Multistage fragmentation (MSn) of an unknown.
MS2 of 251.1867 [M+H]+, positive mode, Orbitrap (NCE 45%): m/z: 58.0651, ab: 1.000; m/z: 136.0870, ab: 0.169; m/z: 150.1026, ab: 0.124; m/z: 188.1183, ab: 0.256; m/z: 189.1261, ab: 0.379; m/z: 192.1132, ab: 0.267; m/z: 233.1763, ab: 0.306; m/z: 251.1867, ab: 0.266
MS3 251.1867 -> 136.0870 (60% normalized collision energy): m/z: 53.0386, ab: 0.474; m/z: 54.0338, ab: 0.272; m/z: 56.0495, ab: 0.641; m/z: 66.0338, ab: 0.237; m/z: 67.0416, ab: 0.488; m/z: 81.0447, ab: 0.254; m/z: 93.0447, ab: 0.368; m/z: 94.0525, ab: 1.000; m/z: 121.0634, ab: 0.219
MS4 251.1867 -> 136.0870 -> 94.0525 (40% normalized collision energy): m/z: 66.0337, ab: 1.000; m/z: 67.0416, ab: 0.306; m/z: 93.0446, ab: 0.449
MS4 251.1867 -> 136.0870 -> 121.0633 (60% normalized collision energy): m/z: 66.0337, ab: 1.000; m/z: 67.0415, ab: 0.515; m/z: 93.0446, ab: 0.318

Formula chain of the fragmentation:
C13H23N4O+ -(C6H13NO)-> C7H10N3+ -(C2H4N)-> C5H6N2+
C13H23N4O+ -(C6H13NO)-> C7H10N3+ -(CH3)-> C6H7N3+
FORMULA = C13H22N4O
SMILES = CCc1cc(N2CCC(O)(CN(C)C)C2)ncn1
